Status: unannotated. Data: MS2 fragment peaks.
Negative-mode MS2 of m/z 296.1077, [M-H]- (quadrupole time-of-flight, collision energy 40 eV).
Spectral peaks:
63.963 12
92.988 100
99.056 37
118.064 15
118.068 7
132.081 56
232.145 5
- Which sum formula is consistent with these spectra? C13H19N3O3S
- SMILES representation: CNS(=O)(=O)Cc1ccc(CNC(=O)N2CCC2)cc1
